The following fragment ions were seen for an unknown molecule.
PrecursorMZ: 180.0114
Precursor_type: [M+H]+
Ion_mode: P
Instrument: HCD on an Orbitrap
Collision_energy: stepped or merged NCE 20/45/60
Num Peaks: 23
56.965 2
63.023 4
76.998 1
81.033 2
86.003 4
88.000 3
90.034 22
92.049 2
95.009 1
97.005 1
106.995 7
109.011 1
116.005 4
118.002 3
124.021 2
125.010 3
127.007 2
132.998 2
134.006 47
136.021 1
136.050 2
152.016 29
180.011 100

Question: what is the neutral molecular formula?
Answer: C8H5NO2S
Question: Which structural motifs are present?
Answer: carboxylic acid; benzene ring; thiazole
Question: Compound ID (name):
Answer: Benzothiazole-2-carboxylic acid
Question: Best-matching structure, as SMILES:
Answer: O=C(O)c1nc2ccccc2s1
